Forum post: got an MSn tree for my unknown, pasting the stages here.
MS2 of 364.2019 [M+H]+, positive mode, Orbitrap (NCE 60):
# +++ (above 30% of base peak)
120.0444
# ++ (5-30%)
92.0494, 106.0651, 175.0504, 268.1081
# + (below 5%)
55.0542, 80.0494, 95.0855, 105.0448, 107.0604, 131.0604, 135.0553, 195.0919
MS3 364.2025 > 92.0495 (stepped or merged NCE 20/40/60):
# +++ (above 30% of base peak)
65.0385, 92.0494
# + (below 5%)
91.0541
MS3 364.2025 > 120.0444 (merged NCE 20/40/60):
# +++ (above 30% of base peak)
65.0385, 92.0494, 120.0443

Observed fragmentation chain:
C22H26N3O2+ -(C16H20N2O2)-> C6H6N+
C22H26N3O2+ -(C15H20N2O)-> C7H6NO+
1. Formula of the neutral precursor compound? C22H25N3O2
2. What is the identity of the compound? 4-(CYCLOHEXYLMETHYL)-1-PHENYL-3-(PYRIDIN-3-YL)PIPERAZINE-2,5-DIONE
3. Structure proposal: O=C1C(c2cccnc2)N(CC2CCCCC2)C(=O)CN1c1ccccc1
